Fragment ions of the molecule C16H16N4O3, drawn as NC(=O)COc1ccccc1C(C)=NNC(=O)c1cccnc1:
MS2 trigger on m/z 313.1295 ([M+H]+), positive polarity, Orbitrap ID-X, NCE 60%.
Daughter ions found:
- abundant [above 30% of base peak]: 78.033 [C5H4N+], 105.069, 106.028 [C6H4NO+], 134.059 [C8H8NO+]
- less abundant [5-30%]: 58.028 [C2H4NO+], 91.054 [C7H7+], 133.064 [C9H9O+], 146.059 [C9H8NO+]
